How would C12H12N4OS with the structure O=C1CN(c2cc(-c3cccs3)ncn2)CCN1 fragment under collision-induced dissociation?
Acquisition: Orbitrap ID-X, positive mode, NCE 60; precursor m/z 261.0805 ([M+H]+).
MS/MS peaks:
over 30%: 163.033 [C8H7N2S+],178.043 [C8H8N3S+],190.043 [C9H8N3S+]
5 to 30%: 56.049 [C3H6N+],109.011,110.006,112.022,134.006,136.022,151.032,162.025 [C8H6N2S+],177.048,191.051,203.039 [C9H7N4S+],204.059 [C10H10N3S+],261.081 [C12H13N4OS+]
